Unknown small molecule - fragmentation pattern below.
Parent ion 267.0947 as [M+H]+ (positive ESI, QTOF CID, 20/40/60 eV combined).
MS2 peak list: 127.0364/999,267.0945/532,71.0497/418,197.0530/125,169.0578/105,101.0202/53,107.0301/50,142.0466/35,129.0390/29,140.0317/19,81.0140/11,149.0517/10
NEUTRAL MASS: 266.0867
PRECURSOR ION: C13H13F2N2O2+
FRAGMENTS: 197.0530 C9H7F2N2O+, 169.0578 C8H7F2N2+, 127.0364 C7H5F2+, 71.0497 C4H7O+
FORMULA: C13H12F2N2O2
RDBE: 8
GROUPS: benzene ring; aryl fluoride
SMILES: Fc1cccc(F)c1Cc1noc(C2CCCO2)n1
